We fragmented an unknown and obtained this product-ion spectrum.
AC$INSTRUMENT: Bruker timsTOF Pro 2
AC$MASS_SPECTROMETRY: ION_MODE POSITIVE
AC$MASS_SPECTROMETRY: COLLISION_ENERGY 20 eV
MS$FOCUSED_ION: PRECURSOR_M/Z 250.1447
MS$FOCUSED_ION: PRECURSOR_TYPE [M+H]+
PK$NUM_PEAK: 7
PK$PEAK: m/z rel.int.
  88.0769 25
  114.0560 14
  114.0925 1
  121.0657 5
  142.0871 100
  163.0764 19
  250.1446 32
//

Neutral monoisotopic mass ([M+H]+): 250.1447 - 1.0073 = 249.1374 Da
Accurate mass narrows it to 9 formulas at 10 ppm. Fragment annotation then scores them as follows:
C11H20FNO4 -0.9 ppm, 70%
C14H19NO3 +3.7 ppm, 85%
C8H20N5O2P +7.9 ppm, 82%
C7H16FN7O2 +9.9 ppm, 85%
Equal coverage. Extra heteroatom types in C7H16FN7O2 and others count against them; C14H19NO3 stands (+3.7 ppm, RDBE 6).
Key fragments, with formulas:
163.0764 C10H11O2+, loss of morpholine (C4H9NO)
142.0871 C7H12NO2+, loss of C7H8O
121.0657 C8H9O+, loss of C6H11NO2
114.0560 C5H8NO2+, loss of C9H12O
88.0769 C4H10NO+, loss of C10H10O2
Explained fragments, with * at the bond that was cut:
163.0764 *C(=O)CCOc1ccccc1C
142.0871 *CCC(=O)N1CCOCC1
121.0657 *COc1ccccc1C
114.0560 *C(=O)N1CCOCC1
Compound: Cc1ccccc1OCCC(=O)N1CCOCC1; Formula: C14H19NO3
